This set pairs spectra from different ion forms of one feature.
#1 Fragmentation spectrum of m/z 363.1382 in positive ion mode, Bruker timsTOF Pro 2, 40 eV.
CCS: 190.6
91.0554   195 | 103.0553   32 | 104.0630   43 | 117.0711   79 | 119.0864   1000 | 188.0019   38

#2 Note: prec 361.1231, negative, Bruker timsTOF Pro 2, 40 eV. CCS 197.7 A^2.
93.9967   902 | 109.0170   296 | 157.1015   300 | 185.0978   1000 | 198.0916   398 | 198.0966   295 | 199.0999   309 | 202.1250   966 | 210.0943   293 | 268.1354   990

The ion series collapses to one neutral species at 362.1309 from 363.1382 as [M+H]+; 362.1304 from 361.1231 as [M-H]-.
What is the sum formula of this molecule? C18H22N2O4S. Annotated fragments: from the [M+H]+ precursor, 188.0019 C6H6NO4S+, 119.0864 C9H11+, 117.0711 C9H9+, 104.0630 C8H8+, 91.0554 C7H7+. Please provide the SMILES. O=S(=O)(NC)c1cc(C(=O)N(Cc2ccc(CC)cc2)C2CC2)co1. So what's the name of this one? N-cyclopropyl-N-[(4-ethylphenyl)methyl]-5-(methylsulfamoyl)furan-3-carboxamide.
